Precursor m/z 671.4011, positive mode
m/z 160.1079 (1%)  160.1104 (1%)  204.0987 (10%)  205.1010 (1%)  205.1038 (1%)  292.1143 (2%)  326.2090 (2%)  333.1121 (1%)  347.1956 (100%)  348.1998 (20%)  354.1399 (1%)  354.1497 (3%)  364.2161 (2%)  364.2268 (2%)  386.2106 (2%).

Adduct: [2M+Na]+
Formula: C17H28N2O4
Smiles: CC1CN(C(=O)CN2C(C(=O)O)CC3CCCCC32)CC(C)O1
Name: 1-[2-(2,6-dimethylmorpholin-4-yl)-2-oxoethyl]-octahydro-1H-indole-2-carboxylic acid
Instrument: Bruker timsTOF Pro 2
Collision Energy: stepped 20/40/60 eV
